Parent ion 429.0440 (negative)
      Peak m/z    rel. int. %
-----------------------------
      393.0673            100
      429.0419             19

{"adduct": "[M+Cl]-", "formula": "C18H19ClN2O4S", "fragments": "393.0673 C18H18ClN2O4S-", "neutral_losses": "ClH (hydrogen chloride) to 393.0673", "smiles": "c1(NC(=O)COc2cccc(C)c2)ccc(Cl)c(N2CCCS2(=O)=O)c1", "instrument": "Orbitrap ID-X", "collision_energy": "NCE 15%"}
